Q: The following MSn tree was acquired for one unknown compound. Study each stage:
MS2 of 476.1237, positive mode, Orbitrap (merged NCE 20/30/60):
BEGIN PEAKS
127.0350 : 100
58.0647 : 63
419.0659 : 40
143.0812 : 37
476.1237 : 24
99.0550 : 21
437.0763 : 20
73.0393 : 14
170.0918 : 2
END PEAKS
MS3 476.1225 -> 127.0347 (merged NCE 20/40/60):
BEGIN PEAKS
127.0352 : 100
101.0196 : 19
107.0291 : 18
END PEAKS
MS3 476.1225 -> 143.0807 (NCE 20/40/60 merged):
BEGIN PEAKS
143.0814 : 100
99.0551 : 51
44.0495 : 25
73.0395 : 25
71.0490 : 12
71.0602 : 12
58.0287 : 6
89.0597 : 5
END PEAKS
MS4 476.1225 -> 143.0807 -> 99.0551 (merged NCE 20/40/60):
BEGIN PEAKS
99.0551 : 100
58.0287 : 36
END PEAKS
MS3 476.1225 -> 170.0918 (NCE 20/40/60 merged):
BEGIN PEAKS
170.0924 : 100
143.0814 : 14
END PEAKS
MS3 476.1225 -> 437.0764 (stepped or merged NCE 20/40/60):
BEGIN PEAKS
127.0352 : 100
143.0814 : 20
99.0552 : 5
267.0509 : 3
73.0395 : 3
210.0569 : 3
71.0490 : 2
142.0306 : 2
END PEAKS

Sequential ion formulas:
C18H24F2N5O4S2+ -(C11H19N5O4S2)-> C7H5F2+
C18H24F2N5O4S2+ -(FH6N)-> C18H18FN4O4S2+
{"adduct": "[M+H]+", "formula": "C18H23F2N5O4S2", "smiles": "CC(Nc1cc(NS(=O)(=O)N2CCC2)nc(SCc2cccc(F)c2F)n1)C(O)CO"}
